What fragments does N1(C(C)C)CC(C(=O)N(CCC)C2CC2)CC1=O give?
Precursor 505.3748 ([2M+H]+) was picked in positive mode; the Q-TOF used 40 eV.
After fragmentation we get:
INTENSE (above 30% of base peak): 182.118 [C10H16NO2+] 253.192 [C14H25N2O2+]
MODERATE (5-30%): 72.081 [C4H10N+] 100.112 [C6H14N+] 211.144 [C11H19N2O2+]
FAINT (below 5%): 84.045 [C4H6NO+]
